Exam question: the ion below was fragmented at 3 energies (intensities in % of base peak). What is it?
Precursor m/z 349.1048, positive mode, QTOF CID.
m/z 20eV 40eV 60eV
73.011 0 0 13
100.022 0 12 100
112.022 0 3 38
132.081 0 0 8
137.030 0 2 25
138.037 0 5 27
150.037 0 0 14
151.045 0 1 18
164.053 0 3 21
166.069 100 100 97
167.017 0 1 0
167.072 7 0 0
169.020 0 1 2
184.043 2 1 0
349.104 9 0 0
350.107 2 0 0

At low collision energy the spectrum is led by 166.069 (C9H12NS+); at high energy, 100.022 (C4H6NS+) takes over.
1. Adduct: [M+H]+
2. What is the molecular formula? C17H20N2O2S2
3. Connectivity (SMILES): Cc1csc(C2(NC(=O)c3ccc(S(C)=O)cc3)CCCC2)n1
